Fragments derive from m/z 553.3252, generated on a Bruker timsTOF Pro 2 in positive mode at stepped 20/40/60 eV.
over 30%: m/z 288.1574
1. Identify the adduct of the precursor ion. [2M+Na]+
2. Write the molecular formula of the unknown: C15H23NO3
